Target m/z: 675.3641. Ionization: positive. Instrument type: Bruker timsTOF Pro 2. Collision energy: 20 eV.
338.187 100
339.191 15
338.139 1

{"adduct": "[2M+H]+", "formula": "C20H23N3O2", "fragments": "338.187 C20H24N3O2+", "rdbe": "11"}
